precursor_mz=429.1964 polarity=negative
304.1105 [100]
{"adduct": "[M-H]-", "formula": "C22H30N4O3S", "groups": "sulfonamide, urea, benzene ring", "smiles": "CC1=C(c2ccccc2)S(=O)(=O)N=C1N1CCCN(C(=O)NC2CCCCC2)CC1", "name": "N-CYCLOHEXYL-4-(4-METHYL-1,1-DIOXIDO-5-PHENYL-3-ISOTHIAZOLYL)-1,4-DIAZEPANE-1-CARBOXAMIDE", "instrument": "Orbitrap ID-X", "collision_energy": "NCE 15"}
